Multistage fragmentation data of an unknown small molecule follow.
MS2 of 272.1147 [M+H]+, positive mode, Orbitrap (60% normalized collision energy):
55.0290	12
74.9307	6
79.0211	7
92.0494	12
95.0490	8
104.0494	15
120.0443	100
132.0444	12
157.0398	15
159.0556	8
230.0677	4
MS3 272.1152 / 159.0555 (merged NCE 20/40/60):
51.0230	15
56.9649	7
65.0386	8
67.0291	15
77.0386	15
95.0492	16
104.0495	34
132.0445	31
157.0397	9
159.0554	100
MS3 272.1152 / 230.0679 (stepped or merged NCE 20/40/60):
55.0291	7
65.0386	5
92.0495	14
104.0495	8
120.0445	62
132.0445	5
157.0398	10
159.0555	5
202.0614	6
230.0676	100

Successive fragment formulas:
C13H14N5O2+, minus C3H6 gives C10H8N5O2+
1. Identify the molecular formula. C13H13N5O2
2. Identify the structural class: Triazolopyrimidines
3. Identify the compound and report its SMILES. CCCOc1ccccc1-c1nc2[nH][nH]nc-2c(=O)n1
4. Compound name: Zaprinast
